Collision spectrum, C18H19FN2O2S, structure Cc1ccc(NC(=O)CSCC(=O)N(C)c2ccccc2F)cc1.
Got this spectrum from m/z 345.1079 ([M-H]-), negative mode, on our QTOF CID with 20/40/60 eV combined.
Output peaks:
**>30%** 86.992 [C3H3OS-],106.067 [C7H8N-],123.014,124.056 [C7H7FN-],138.038 [C7H8NS-],178.034 [C9H8NOS-]
**5-30%** 127.002,144.046 [C9H6NO-],145.053 [C9H7NO-],146.061 [C9H8NO-],148.077 [C9H10NO-],177.025 [C9H7NOS-],186.055,220.044 [C11H10NO2S-],311.120,345.108 [C18H18FN2O2S-]
Collision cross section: 178.7
